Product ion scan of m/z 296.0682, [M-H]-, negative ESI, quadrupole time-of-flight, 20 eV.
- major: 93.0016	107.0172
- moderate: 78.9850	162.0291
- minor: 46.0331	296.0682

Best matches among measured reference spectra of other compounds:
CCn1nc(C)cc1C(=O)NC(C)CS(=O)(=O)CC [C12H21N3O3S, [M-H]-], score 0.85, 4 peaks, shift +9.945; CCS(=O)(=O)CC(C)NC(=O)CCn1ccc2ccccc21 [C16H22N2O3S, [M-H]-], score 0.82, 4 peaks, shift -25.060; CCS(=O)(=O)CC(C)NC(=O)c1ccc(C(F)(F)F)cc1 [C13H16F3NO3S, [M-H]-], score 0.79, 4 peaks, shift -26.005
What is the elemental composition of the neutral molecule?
C10H14F3N3O2S
Q: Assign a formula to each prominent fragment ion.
107.0172 C3H7O2S-, 93.0016 C2H5O2S-, 78.9850 CH3O2S-
What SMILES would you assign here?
O=S(=O)(CC)CC(C)Nc1nccc(C(F)(F)F)n1
